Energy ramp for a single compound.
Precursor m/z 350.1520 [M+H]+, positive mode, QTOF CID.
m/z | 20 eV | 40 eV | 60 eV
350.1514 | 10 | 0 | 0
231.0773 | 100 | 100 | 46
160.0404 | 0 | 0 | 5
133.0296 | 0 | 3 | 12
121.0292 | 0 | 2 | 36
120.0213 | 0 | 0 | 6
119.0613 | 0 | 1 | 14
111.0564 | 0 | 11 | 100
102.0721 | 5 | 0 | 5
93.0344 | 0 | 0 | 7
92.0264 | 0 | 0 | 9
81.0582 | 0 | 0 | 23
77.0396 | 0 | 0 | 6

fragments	81.0582 C5H7N+
formula	C17H20FN3O4
smiles	CCc1nc(COc2ccc(C(=O)N3CC(F)CC3CO)cc2)no1
